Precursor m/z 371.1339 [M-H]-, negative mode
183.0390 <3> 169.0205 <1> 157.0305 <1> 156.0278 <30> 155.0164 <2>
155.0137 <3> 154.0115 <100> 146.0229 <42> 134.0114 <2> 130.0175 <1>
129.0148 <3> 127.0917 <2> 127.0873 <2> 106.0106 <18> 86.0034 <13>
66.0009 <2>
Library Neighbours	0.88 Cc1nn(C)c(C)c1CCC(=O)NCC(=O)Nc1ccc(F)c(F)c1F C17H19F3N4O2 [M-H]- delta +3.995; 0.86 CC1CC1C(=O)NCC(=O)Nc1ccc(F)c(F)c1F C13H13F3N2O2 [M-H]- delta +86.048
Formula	C16H19F3N4O3
Precursor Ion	C16H18F3N4O3-
Fragments	154.0115 C7H2F2NO-, 146.0229 C6H3F3N-
Smiles	NC(=O)C1CCN(CC(=O)NCC(=O)Nc2ccc(F)c(F)c2F)CC1
Name	1-[({[(2,3,4-trifluorophenyl)carbamoyl]methyl}carbamoyl)methyl]piperidine-4-carboxamide
Instrument	Bruker timsTOF Pro 2
Collision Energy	60 eV
Ccs	180.7
